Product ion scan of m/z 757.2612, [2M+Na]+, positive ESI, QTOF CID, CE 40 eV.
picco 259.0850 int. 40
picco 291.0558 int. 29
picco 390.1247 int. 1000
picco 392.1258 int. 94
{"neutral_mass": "367.1354", "formula": "C20H21N3O2S", "precursor_ion": "C40H42N6NaO4S2+", "groups": "amide; thioether; benzene ring; pyrimidine", "name": "N,N-dimethyl-2-{[3-(4-methylphenyl)-4-oxo-3,4-dihydroquinazolin-2-yl]sulfanyl}propanamide", "smiles": "Cc1ccc(-n2c(SC(C)C(=O)N(C)C)nc3ccccc3c2=O)cc1"}
